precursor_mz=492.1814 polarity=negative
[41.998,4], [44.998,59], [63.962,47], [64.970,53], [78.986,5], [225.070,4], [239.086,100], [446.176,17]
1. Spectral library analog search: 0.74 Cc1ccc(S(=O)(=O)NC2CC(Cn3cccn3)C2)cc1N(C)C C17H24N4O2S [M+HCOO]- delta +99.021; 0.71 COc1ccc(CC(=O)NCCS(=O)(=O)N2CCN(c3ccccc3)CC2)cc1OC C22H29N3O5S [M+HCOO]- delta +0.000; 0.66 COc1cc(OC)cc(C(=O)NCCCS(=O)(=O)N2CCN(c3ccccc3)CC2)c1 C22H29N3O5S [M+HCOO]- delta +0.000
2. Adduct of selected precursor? [M+HCOO]-
3. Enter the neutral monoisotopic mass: 447.1828
4. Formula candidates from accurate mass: C22H29N3O5S (+0.9 ppm), C12H27F2N9O5S (+1.8 ppm), C20H31FNO7P (+2.2 ppm), C20H34NO6PS (-2.8 ppm), C20H32ClFN3O3P (-4.9 ppm); 84 CHNOPSFCl formulas within 5 ppm
5. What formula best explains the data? C22H29N3O5S
6. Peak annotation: 239.086 C11H15N2O2S-; 64.970 HO2S-; 63.962 O2S-
7. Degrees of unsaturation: 10
8. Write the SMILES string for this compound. C1CN(S(=O)(=O)CCNC(=O)c2c(OC)cccc2OC)CCN1Cc1ccccc1
9. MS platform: Orbitrap ID-X, MSn scans merged into one pseudo-MS2
10. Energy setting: stepped or merged NCE 15/20/40/60
